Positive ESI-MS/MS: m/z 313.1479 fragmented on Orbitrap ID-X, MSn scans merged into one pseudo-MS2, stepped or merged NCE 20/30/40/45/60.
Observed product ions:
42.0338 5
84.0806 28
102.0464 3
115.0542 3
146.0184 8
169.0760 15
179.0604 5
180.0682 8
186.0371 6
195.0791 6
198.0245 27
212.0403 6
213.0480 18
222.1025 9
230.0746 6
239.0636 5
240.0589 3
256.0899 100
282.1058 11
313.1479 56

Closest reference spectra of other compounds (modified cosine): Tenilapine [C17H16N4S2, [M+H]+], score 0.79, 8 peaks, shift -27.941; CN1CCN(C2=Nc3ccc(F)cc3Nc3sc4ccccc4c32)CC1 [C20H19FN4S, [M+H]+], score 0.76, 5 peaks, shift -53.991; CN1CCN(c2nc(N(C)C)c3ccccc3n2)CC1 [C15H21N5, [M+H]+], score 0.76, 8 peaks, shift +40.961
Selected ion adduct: [M+H]+
Best-fit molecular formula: C17H20N4S
What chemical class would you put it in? Benzodiazepines
Substance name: olanzapine
Structural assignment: Cc1cc2c(s1)Nc1ccccc1N=C2N1CCN(C)CC1
